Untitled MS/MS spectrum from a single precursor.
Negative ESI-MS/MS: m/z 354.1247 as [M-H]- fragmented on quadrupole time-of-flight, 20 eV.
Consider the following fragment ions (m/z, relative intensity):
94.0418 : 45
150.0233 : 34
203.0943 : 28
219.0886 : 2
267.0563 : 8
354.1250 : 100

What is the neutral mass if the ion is [M-H]-? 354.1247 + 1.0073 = 355.1320 Da.
Accurate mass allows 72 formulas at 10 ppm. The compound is C14H21N5O4S (+1.6 ppm, 7 rings plus double bonds).
Main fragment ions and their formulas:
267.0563 C10H11N4O3S-, loss of morpholine (C4H9NO)
203.0943 C10H11N4O-, loss of C4H9NO3S
150.0233 C4H8NO3S-, loss of C10H12N4O
94.0418 C4H4N3-, loss of C10H16N2O4S
Candidate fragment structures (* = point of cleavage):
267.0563 *S(=O)(=O)C1CCCN(C(=O)Nc2ccnnc2)C1
203.0943 *C1CCCN(C(=O)Nc2ccnnc2)C1
150.0233 *S(=O)(=O)N1CCOCC1
94.0418 *Nc1ccnnc1
Pretty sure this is 3-(morpholine-4-sulfonyl)-N-(pyridazin-4-yl)piperidine-1-carboxamide, C14H21N5O4S, SMILES O=C(Nc1ccnnc1)N1CCCC(S(=O)(=O)N2CCOCC2)C1.
